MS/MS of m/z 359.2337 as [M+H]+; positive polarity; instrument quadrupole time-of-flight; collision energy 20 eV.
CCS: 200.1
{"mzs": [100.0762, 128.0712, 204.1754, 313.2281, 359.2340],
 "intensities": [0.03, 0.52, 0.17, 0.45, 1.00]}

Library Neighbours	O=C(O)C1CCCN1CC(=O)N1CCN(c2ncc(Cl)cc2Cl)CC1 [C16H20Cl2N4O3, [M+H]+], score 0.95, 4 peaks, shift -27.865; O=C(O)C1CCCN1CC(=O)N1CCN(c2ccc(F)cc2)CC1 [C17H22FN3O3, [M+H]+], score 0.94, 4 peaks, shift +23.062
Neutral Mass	358.2256
Formula	C21H30N2O3
Neutral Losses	CH2O2 (formic acid (or H2O + CO)) to 313.2281
Smiles	Cc1ccc(CCC2CCN(C(=O)CN3CCCC3C(=O)O)CC2)cc1
Name	1-(2-{4-[2-(4-methylphenyl)ethyl]piperidin-1-yl}-2-oxoethyl)pyrrolidine-2-carboxylic acid
